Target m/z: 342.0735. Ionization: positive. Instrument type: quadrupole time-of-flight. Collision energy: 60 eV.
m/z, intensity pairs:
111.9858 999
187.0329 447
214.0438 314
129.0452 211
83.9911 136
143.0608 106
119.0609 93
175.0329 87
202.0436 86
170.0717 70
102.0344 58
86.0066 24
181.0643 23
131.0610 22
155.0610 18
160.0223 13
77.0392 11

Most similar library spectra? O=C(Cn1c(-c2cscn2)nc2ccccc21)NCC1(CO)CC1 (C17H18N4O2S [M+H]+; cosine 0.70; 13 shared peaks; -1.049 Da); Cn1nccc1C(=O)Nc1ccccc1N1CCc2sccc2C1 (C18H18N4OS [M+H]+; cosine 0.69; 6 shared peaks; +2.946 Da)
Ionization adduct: [M+H]+
Enter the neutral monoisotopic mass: 341.0657
Formulas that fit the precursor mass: C9H17ClFN7S2 (+0.8 ppm), C17H15N3OS2 (+1.7 ppm), C9H18ClF2NO8 (-7.8 ppm); 96 CHNOPSFCl formulas within 10 ppm
Q: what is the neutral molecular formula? C17H15N3OS2
Which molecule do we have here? N-(2-{4H,5H,6H,7H-thieno[3,2-c]pyridin-5-yl}phenyl)-1,3-thiazole-4-carboxamide
Predicted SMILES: O=C(Nc1ccccc1N1CCc2sccc2C1)c1cscn1
